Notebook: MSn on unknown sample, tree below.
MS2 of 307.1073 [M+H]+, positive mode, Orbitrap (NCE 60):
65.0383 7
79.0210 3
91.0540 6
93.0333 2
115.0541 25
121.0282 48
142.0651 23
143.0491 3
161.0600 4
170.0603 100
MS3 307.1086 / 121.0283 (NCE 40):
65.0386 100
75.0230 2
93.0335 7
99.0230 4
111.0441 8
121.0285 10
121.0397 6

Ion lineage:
C18H15N2O3+, minus C11H10N2O gives C7H5O2+
Q: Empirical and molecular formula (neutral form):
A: C18H14N2O3
Q: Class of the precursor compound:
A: Naphthalenes / Naphthols and derivatives
Q: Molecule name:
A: HNASH
Q: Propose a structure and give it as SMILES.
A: C(=O)(NN=Cc1c(O)ccc2ccccc12)c1ccccc1O
